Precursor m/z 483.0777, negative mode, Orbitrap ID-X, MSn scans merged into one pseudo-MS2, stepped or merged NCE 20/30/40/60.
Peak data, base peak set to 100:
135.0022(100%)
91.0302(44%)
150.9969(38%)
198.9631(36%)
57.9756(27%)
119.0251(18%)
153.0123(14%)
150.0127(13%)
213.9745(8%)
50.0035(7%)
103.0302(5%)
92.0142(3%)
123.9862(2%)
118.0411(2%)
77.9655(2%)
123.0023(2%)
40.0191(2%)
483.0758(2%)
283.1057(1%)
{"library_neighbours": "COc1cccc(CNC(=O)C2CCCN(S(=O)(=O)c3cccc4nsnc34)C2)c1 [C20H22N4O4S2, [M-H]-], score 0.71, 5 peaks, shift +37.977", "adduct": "[M-H]-", "formula": "C20H19F3N4O3S2", "fragments": "213.9745 C6H4N3O2S2-, 135.0022 C6H3N2S-, 57.9756 CNS-, 50.0035 C3N-", "smiles": "O=C(NCc1cccc(C(F)(F)F)c1)C1CCN(S(=O)(=O)c2cccc3nsnc23)CC1", "name": "1-(2,1,3-benzothiadiazol-4-ylsulfonyl)-N-[3-(trifluoromethyl)benzyl]-4-piperidinecarboxamide"}
